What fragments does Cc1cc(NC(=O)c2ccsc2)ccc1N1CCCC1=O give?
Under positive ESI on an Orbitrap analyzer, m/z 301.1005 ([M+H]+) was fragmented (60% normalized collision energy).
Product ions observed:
57.0696; 22 = C4H9+ | 69.0331; 45 = C4H5O+ | 80.0491; 58 | 108.0440; 64 | 110.9895; 1000 = C5H3OS+ | 121.0756; 27 = C7H9N2+ | 132.0441; 79 = C8H6NO+ | 189.1021; 103 = C11H13N2O+
